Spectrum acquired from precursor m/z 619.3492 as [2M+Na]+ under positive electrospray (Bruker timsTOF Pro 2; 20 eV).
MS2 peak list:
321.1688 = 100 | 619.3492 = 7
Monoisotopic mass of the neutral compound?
298.1794
Which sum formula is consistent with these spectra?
C17H22N4O
